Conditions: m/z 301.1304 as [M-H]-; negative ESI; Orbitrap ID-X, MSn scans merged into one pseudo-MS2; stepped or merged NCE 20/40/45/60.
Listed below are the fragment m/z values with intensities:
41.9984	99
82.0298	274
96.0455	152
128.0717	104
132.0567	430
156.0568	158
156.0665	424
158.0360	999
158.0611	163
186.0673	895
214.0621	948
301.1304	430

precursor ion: C15H17N4O3-
formula: C15H18N4O3
rdbe: 9
groups: amide, lactam, methoxy, benzene ring, pyrazole
smiles: COCCN1CC(C(=O)Nc2ccc3[nH]ncc3c2)CC1=O
